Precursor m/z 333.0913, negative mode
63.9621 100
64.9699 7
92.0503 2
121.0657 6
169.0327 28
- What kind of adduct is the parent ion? [M-H]-
- Possible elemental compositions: C19H15ClN4 (+0.2 ppm), C16H18N2O4S (-0.5 ppm), C10H17F3N2O7 (-0.6 ppm), C17H11FN6O (+2.2 ppm), C12H21ClF2O6 (-2.7 ppm); 46 CHNOPSFCl formulas within 5 ppm
- Which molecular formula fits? C16H18N2O4S
- What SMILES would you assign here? CCc1ccccc1S(=O)(=O)N(CC(=O)O)Cc1cccnc1
- Which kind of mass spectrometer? Orbitrap ID-X
- Which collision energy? NCE 60
